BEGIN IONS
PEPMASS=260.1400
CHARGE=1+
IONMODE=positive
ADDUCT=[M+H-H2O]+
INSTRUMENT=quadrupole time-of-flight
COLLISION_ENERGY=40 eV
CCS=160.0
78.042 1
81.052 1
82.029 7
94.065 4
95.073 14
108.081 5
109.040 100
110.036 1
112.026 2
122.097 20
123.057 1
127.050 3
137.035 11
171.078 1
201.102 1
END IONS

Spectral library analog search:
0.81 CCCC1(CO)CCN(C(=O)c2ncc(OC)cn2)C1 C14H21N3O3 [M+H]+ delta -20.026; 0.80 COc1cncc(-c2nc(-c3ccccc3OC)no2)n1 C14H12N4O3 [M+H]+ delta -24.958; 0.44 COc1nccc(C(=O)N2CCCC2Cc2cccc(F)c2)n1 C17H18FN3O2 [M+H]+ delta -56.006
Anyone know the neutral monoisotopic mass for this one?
277.1426
Neutral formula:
C14H19N3O3
Annotate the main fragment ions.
137.035 C6H5N2O2+, 122.097 C8H12N+, 109.040 C5H5N2O+, 108.081 C7H10N+, 95.073 C6H9N+, 94.065 C6H8N+, 82.029 C4H4NO+
Identify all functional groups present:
amide; alcohol; methoxy; piperidine; pyrimidine
Deduced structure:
COc1cnc(C(=O)N2CCCC(O)(C3CC3)C2)nc1
Any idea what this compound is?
3-cyclopropyl-1-(5-methoxypyrimidine-2-carbonyl)piperidin-3-ol
